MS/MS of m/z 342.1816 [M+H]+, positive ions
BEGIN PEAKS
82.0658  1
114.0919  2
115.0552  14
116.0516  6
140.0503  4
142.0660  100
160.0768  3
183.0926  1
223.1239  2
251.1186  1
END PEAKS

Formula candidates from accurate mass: C19H23N3O3 (+1.1 ppm), C11H27N5O5S (+3.0 ppm), C18H28ClNO3 (-4.2 ppm), C11H28ClN7OS (-6.3 ppm); 42 CHNOPSFCl formulas within 10 ppm
Candidate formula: C19H23N3O3
Give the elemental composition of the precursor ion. C19H24N3O3+
Key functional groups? amide; methoxy; benzene ring; pyridine; pyrrolidine
Top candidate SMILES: CNC(=O)C1(COC)CCCN1C(=O)c1ccc2cc(C)ccc2n1
What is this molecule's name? 2-(methoxymethyl)-N-methyl-1-(6-methylquinoline-2-carbonyl)pyrrolidine-2-carboxamide
MS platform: Bruker timsTOF Pro 2
Collision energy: 60 eV
Collision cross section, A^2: 179.2
